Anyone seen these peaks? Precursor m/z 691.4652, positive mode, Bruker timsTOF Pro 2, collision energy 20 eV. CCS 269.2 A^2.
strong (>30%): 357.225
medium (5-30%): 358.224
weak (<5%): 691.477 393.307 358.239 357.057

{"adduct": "[2M+Na]+", "neutral_mass": "334.2369", "formula": "C18H30N4O2", "rdbe": "6"}
